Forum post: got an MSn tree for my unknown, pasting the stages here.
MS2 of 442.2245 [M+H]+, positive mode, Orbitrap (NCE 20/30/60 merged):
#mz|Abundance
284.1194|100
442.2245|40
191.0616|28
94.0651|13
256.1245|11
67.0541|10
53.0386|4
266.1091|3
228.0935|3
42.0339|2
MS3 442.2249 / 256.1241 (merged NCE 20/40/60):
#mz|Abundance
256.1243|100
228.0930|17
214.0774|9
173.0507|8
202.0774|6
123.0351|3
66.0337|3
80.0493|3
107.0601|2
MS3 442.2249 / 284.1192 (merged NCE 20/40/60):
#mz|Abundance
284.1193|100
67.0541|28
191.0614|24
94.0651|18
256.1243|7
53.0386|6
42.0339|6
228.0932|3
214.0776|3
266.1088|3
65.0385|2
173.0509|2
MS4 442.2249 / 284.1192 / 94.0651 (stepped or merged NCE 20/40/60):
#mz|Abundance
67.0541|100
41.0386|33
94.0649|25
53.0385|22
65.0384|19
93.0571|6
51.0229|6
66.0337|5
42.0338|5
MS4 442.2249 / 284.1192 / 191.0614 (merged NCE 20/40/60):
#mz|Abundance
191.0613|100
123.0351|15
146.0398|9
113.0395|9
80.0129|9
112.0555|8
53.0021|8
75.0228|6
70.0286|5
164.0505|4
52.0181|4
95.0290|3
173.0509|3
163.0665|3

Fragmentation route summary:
C23H29FN5O3+, minus C8H14N2O3 gives C15H15FN3+
C23H29FN5O3+, minus C7H14N2O2 gives C16H15FN3O+, minus C10H7FN2O gives C6H8N+
FORMULA: C23H28FN5O3
SMILES: CCOC(=O)N1CCN(C(=O)C2CCCN(c3ccc(-c4ccc(F)cc4)nn3)C2)CC1
